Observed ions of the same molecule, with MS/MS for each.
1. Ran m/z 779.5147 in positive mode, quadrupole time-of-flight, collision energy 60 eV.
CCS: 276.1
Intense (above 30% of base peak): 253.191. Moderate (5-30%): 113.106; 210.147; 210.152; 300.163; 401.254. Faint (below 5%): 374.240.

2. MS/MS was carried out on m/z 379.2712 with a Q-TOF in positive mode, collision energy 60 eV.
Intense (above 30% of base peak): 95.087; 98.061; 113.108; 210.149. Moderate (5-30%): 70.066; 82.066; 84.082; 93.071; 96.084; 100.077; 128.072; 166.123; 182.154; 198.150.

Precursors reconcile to 378.2627 from 779.5147 as [2M+Na]+; 378.2639 from 379.2712 as [M+H]+.
FORMULA: C20H34N4O3
FRAGMENTS: from the [M+H]+ precursor, 210.149 C12H20NO2+, 113.108 C6H13N2+, 98.061 C5H8NO+, 95.087 C7H11+, 84.082 C5H10N+
SMILES: CC(C)(C)c1nc(CN2CCCN(C(=O)C(O)C3CCCCC3)CC2)no1
